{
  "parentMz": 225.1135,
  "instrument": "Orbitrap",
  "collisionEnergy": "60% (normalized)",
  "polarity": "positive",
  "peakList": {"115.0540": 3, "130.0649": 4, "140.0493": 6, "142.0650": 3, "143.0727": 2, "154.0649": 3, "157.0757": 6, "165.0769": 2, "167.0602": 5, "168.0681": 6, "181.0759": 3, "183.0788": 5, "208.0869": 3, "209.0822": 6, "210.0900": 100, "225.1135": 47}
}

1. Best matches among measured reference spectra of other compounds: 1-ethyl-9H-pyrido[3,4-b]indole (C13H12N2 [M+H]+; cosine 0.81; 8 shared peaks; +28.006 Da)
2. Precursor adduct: [M+H]+
3. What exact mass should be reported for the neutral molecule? 224.1062
4. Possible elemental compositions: C13H12N4 (+0.1 ppm), C9H17FO5 (+1.0 ppm), C10H21FS2 (-2.9 ppm), C10H13FN4O (-5.0 ppm)
5. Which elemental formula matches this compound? C13H12N4
6. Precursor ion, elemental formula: C13H13N4+
7. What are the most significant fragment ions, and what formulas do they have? 210.0900 C12H10N4+, 209.0822 C12H9N4+, 208.0869 C13H10N3+
8. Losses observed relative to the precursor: CH3 (a methyl radical) to 210.0900; H3N (ammonia) to 208.0869
9. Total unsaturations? 10
10. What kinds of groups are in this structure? benzene ring; pyridine; imidazole
11. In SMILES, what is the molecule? Cn1c(N)nc2ncc(-c3ccccc3)cc21
12. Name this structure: PhIP
